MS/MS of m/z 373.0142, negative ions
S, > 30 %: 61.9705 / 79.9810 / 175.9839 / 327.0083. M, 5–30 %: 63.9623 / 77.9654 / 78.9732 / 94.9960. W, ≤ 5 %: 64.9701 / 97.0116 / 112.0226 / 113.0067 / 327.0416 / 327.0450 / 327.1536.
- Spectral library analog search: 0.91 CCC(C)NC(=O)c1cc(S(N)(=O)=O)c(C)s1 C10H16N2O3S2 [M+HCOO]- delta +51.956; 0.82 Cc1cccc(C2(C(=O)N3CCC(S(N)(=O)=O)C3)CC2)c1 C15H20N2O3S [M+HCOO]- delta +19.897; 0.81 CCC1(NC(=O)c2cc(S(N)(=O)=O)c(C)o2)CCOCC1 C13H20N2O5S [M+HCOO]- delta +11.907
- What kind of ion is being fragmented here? [M+HCOO]-
- What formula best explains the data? C10H11F3N2O3S2
- Give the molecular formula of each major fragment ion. 327.0083 C10H10F3N2O3S2-; 79.9810 H2NO2S-; 77.9654 NO2S-; 63.9623 O2S-; 61.9705 NOS-
- Which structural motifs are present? amide; sulfonamide; thiophene; trifluoromethyl
- Deduced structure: NS(=O)(=O)c1ccc(CC(=O)NC2(C(F)(F)F)CC2)s1
- Which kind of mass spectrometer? Orbitrap ID-X, MSn scans merged into one pseudo-MS2
- Which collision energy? NCE 15/20/40/60 merged
